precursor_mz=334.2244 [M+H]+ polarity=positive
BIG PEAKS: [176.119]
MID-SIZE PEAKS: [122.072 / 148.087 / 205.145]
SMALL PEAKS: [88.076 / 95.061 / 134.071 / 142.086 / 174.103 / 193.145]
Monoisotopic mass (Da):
333.2165
What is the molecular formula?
C17H27N5O2
Which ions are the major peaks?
205.145 C11H17N4+; 193.145 C10H17N4+; 176.119 C10H14N3+; 148.087 C8H10N3+; 122.072 C6H8N3+
Structure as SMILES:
Cc1ccc(N2CCCC(NCCC(=O)N3CCOCC3)C2)nn1
MS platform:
Bruker timsTOF Pro 2
CE:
40 eV
CCS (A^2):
180.9
